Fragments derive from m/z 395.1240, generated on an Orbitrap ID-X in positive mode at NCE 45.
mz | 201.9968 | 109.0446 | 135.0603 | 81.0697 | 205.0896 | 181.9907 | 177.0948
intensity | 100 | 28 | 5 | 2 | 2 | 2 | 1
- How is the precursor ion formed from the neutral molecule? [M+H]+
- Best-fit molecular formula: C19H20F2N2O3S
- Informative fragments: 109.0446 = fluorobenzyl
- SMILES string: c1(F)ccc(CC2CCCCN2C(=O)c2ccc(F)c(S(N)(=O)=O)c2)cc1
